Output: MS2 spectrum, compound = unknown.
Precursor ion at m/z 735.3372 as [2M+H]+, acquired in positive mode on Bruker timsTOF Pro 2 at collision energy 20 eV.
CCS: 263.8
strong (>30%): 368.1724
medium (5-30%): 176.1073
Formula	C19H21N5O3
Rdbe	12
Groups	amide, benzene ring, pyridine, pyrazole
Smiles	CC(C)C(=O)Nc1ccc(CNC(=O)c2cnc3c(cnn3C)c2O)cc1
Name	4-hydroxy-1-methyl-N-{[4-(2-methylpropanamido)phenyl]methyl}-1H-pyrazolo[3,4-b]pyridine-5-carboxamide
